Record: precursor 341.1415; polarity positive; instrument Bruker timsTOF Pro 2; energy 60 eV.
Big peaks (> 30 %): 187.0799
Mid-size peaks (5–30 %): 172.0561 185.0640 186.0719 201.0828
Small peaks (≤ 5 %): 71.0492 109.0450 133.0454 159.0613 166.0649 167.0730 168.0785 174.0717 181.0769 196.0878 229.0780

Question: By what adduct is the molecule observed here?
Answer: [M+H]+
Question: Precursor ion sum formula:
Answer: C18H18FN4O2+
Question: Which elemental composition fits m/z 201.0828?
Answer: C12H10FN2+
Question: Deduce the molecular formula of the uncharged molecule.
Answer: C18H17FN4O2
Question: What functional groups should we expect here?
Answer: aniline nitrogen, benzene ring, pyridine, aryl fluoride
Question: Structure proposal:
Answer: Fc1cc(-c2ccncc2)ccc1CNc1nnc(C2CCCO2)o1
Question: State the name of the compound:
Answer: N-{[2-fluoro-4-(pyridin-4-yl)phenyl]methyl}-5-(oxolan-2-yl)-1,3,4-oxadiazol-2-amine
